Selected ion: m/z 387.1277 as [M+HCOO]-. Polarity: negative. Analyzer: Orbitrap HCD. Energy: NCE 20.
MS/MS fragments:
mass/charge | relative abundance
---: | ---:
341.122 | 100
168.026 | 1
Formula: C18H16F2N4O
Name: N-[(3,5-DIFLUOROPHENYL)METHYL]-6-(3,5-DIMETHYL-1H-PYRAZOL-1-YL)PYRIDINE-3-CARBOXAMIDE
Smiles: Cc1cc(C)n(-c2ccc(C(=O)NCc3cc(F)cc(F)c3)cn2)n1
